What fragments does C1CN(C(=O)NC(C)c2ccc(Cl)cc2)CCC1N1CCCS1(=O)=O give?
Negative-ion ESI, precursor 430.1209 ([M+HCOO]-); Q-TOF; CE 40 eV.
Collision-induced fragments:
120.012 100 C3H6NO2S-
180.022 83 C9H7ClNO-
384.114 61 C17H23ClN3O3S-
91.979 13 CH2NO2S-
164.998 10
385.124 6 C17H24ClN3O3S-
111.000 3 C6H4Cl-
Collision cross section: 194.3
